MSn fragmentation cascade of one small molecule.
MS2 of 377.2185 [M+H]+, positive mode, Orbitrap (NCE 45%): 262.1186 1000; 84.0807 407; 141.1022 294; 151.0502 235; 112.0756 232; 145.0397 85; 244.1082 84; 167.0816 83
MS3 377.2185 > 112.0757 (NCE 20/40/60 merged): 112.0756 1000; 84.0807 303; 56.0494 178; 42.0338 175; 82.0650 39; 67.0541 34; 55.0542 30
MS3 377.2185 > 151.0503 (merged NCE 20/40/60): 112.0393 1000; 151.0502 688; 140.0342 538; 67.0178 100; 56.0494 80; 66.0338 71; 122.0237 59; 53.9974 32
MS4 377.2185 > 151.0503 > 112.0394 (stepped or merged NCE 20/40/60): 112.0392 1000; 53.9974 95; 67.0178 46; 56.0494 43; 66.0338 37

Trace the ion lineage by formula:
C19H29N4O4+ -(C13H19N3O3)-> C6H10NO+
C19H29N4O4+ -(C12H22N2O2)-> C7H7N2O2+ -(C2HN)-> C5H6NO2+
{"formula": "C19H28N4O4", "smiles": "CC1CN(CC2CCCN2C(=O)CNC(=O)c2ncccc2O)CC(C)O1"}
